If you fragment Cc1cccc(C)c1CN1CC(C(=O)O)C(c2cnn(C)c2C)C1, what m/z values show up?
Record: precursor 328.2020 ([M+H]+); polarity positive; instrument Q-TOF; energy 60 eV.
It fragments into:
HIGH at m/z 91.055 [C7H7+]	119.086 [C9H11+].
MID at m/z 77.039 [C6H5+]	103.055 [C8H7+]	104.062 [C8H8+]	115.055 [C9H7+]	117.071 [C9H9+].
LOW at m/z 93.071 [C7H9+].
Ion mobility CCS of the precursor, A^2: 179.5
